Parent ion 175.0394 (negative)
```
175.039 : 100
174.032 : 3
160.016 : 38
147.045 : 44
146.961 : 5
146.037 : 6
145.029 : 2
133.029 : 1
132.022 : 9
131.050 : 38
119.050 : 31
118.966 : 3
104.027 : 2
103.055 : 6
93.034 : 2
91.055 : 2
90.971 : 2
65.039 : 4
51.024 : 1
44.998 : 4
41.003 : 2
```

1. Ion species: [M-H]-
2. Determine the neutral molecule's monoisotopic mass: 176.0473
3. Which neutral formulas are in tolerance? C5H9ClN4O (+1.1 ppm), C8H10F2S (-2.6 ppm), C5H8F4O2 (+3.6 ppm), C10H8O3 (-3.8 ppm)
4. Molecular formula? C10H8O3
5. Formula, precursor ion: C10H7O3-
6. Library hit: 6-Hydroxy-4-methylcoumarin
7. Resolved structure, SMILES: Cc1cc(=O)oc2ccc(O)cc12
8. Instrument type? Orbitrap ID-X, MSn scans merged into one pseudo-MS2
9. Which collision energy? merged NCE 20/40/45/60
